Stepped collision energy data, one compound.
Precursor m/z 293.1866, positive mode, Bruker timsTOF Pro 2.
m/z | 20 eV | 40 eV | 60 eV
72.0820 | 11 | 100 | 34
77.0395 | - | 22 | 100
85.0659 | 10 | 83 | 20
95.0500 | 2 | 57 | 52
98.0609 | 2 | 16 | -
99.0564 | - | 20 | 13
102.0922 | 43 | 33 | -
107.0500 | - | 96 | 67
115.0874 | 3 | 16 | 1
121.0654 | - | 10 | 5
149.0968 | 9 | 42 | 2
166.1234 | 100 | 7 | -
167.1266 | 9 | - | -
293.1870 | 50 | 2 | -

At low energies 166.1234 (C10H16NO+) dominates the spectrum; 77.0395 (C6H5+) does so at high energies.
Q: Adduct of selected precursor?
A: [M+H]+
Q: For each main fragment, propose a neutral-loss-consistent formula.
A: 166.1234 C10H16NO+, 149.0968 C10H13O+, 121.0654 C8H9O+, 115.0874 C5H11N2O+, 107.0500 C7H7O+, 102.0922 C5H12NO+, 99.0564 C4H7N2O+, 98.0609 C5H8NO+
Q: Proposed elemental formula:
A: C16H24N2O3
Q: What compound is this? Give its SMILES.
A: CC(NC(=O)NC1(C)CCOC1)C(C)Oc1ccccc1
